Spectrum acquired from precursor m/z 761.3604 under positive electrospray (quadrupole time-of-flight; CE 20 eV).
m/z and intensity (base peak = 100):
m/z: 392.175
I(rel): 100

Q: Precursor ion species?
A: [2M+Na]+
Q: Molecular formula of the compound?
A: C21H24FN3O2
